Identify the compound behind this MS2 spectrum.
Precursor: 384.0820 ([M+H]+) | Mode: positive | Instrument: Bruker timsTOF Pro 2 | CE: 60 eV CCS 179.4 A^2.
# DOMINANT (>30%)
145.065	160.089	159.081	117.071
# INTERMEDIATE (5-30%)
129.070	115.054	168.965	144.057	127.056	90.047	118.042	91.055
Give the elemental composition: C17H22BrNO4
Structure, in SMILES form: C1CC(c2cc(Br)ccc2OC)N(C(=O)CC(C)CC(=O)O)C1
Give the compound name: 5-[2-(5-bromo-2-methoxyphenyl)pyrrolidin-1-yl]-3-methyl-5-oxopentanoic acid
